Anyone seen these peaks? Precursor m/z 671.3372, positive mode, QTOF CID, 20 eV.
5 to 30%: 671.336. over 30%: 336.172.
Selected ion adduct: [2M+H]+. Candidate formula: C17H22FN3O3. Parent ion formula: C34H45F2N6O6+. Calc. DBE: 8. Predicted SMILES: COc1ccc(C(=O)N2CCC3C(C2)NC(=O)N3C(C)C)c(F)c1.
